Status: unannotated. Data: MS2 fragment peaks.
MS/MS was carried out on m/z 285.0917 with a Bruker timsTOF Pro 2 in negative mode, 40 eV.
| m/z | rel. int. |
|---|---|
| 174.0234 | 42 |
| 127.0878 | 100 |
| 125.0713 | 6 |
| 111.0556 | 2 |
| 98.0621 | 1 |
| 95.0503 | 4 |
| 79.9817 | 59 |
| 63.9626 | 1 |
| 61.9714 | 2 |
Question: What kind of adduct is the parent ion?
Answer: [M-H]-
Question: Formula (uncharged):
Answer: C12H18N2O4S
Question: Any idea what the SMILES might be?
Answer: Cc1cc(S(=O)(=O)NCC2(C)CCC(=O)N2)c(C)o1
